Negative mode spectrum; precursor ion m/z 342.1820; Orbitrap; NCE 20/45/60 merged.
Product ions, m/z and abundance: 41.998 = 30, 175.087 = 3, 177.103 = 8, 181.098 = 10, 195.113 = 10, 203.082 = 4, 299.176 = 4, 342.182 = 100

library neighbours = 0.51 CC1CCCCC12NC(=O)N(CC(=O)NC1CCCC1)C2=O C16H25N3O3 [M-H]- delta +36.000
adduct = [M-H]-
neutral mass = 343.1896
candidate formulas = C19H25N3O3 (-0.9 ppm), C11H29N5O5S (+1.0 ppm), C15H29F3NO2P (+1.4 ppm), C16H26FN3O4 (-4.2 ppm); 19 CHNOPSFCl formulas within 5 ppm
formula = C19H25N3O3
fragments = 195.113 C10H15N2O2-, 181.098 C9H13N2O2-, 41.998 CNO-
smiles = Cc1ccc(CNC(=O)CN2C(=O)NC3(CCCCC3C)C2=O)cc1
